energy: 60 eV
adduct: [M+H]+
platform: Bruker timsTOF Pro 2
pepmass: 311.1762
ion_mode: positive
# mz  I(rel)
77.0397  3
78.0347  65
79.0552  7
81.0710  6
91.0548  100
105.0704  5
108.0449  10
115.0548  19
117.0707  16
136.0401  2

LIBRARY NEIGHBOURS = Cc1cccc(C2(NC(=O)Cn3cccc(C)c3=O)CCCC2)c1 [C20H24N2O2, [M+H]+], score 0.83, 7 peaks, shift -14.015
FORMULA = C19H22N2O2
PRECURSOR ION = C19H23N2O2+
FRAGMENTS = 117.0707 C9H9+, 115.0548 C9H7+, 108.0449 C6H6NO+, 105.0704 C8H9+, 91.0548 C7H7+, 81.0710 C6H9+, 79.0552 C6H7+, 78.0347 C5H4N+
SMILES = COc1cccnc1C(=O)NC(C)C1(c2ccccc2)CCC1
